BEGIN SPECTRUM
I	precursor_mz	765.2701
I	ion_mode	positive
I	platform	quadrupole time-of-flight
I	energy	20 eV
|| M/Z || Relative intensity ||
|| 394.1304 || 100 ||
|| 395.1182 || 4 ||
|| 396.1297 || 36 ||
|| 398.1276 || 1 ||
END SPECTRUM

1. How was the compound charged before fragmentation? [2M+Na]+
2. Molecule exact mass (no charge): 371.1401
3. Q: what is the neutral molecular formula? C20H22ClN3O2
